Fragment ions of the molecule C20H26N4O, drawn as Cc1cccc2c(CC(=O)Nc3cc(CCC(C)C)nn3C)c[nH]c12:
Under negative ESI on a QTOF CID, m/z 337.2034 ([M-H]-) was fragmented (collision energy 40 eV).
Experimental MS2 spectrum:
MINOR: m/z 130.0671 [C9H8N-]
MODERATE: m/z 164.1199 [C9H14N3-] / 337.2039 [C20H25N4O-]
MAJOR: m/z 142.0663 [C10H8N-] / 144.0816 [C10H10N-] / 151.1112 / 166.1349 [C9H16N3-]
CCS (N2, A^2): 204.9
